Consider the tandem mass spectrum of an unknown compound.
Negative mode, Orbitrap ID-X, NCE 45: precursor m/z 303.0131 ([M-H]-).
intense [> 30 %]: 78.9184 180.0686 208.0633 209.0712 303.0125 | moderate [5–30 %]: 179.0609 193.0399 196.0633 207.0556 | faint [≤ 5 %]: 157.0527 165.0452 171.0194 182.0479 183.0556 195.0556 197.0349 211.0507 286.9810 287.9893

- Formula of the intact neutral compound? C14H13BrN2O
- Please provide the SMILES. N#CC(C#N)=Cc1cc(Br)c(O)c(C(C)(C)C)c1
